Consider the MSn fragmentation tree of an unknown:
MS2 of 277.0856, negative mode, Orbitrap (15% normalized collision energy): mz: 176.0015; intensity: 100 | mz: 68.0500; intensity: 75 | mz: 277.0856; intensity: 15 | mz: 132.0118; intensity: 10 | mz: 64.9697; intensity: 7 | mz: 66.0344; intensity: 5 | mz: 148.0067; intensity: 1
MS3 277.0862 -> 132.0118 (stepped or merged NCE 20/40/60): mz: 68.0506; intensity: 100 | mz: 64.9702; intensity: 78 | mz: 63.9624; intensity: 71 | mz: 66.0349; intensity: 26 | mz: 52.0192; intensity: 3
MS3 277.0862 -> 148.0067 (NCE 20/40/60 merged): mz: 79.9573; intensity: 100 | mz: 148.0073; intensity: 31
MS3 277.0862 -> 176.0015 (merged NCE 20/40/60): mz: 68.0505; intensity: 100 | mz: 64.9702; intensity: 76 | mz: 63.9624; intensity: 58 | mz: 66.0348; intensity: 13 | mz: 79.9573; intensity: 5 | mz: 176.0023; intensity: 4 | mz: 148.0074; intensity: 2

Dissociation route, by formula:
C10H17N2O5S- -(C6H11NO3)-> C4H6NO2S-
C10H17N2O5S- -(C6H11NO2)-> C4H6NO3S-
C10H17N2O5S- -(C5H11NO)-> C5H6NO4S-
Adduct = [M-H]-
Formula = C10H18N2O5S
Smiles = C=CCC(NS(=O)(=O)N1CCOC(C)C1)C(=O)O
